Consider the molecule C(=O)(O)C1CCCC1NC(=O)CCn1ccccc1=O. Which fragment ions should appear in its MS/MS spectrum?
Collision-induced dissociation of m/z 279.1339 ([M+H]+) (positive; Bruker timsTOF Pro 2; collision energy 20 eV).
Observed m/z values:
peak 95.050 I=14 (C6H7O+) / peak 96.045 I=17 (C5H6NO+) / peak 150.055 I=52 (C8H8NO2+) / peak 166.087 I=100 (C9H12NO2+) / peak 184.098 I=23 (C9H14NO3+) / peak 279.135 I=8 (C14H19N2O4+)
